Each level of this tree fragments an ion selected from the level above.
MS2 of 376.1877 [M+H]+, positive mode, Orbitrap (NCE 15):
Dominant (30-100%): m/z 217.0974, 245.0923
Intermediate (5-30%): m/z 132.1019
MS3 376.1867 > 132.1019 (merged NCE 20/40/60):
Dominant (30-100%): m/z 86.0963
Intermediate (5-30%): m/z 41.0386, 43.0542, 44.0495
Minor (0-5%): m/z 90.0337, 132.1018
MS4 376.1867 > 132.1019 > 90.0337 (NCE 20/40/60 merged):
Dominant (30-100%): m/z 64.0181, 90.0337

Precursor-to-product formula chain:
C19H26N3O5+ -(C13H12N2O3)-> C6H14NO2+ -(H10O2)-> C6H4N+
Q: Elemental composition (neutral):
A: C19H25N3O5
Q: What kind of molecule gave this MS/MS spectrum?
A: Organic acids and derivatives > Carboxylic acids and derivatives
Q: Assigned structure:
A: CC(C)CC(NC(=O)C(C(C)C)n1c(=O)[nH]c2ccccc2c1=O)C(=O)O
Q: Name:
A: EiM07-17670
